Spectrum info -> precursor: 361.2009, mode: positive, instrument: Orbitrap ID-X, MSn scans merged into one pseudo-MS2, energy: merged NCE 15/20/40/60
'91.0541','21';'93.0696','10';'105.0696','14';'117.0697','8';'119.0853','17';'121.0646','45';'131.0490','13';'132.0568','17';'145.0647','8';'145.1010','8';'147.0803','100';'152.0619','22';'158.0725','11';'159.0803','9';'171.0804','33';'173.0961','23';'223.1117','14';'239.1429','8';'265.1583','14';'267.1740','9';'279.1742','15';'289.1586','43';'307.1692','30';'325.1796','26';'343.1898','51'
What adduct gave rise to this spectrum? [M+H]+
Which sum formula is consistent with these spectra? C21H28O5
Note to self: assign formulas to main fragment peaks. 343.1898 C21H27O4+; 147.0803 C10H11O+; 121.0646 C8H9O+
What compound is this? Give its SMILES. CC12C=CC(=O)C=C1CCC1C2C(O)CC2(C)C1CCC2(O)C(=O)CO
Common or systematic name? prednisolone
